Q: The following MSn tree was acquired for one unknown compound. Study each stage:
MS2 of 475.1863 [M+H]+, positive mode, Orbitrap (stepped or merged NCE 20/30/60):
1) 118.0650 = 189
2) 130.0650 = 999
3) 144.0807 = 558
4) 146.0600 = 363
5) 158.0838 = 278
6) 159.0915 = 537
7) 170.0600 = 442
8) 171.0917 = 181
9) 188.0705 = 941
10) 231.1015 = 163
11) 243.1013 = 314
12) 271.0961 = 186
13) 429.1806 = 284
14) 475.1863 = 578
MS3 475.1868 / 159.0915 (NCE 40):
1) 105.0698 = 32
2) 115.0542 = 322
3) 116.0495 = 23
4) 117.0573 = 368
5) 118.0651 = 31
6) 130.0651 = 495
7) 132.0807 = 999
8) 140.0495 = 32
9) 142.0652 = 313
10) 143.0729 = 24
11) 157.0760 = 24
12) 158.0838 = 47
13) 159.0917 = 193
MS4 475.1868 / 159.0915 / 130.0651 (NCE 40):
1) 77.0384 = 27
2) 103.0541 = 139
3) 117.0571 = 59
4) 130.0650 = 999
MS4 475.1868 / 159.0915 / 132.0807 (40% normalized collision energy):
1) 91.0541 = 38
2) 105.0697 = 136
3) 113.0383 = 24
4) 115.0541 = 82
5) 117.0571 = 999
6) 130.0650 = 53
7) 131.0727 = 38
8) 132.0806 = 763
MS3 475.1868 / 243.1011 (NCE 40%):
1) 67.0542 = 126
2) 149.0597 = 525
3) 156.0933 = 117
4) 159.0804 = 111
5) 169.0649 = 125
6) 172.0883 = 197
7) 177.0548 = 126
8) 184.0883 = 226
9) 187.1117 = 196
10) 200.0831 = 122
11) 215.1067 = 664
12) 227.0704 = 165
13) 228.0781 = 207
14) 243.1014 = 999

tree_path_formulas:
C27H27N2O6+, minus C17H16O6 gives C10H11N2+, minus CH3N gives C9H8N+
C27H27N2O6+, minus C17H16O6 gives C10H11N2+, minus CHN gives C9H10N+
C27H27N2O6+, minus C12H12N2O3 gives C15H15O3+
FORMULA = C27H26N2O6
CLASS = Organic acids and derivatives / Carboxylic acids and derivatives
SMILES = Cc1cc(OCC(=O)NC(Cc2c[nH]c3ccccc23)C(=O)O)c2c3c(c(=O)oc2c1)CCCC3
NAME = EiM07-17269
